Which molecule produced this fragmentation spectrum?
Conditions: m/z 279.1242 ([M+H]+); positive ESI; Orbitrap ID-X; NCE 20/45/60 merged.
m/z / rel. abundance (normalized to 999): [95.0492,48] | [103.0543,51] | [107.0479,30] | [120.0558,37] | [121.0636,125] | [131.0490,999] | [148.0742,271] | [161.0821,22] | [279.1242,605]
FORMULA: C16H14N4O
SMILES: Cc1[nH]nc2ncc(NCc3ccc4occc4c3)cc12
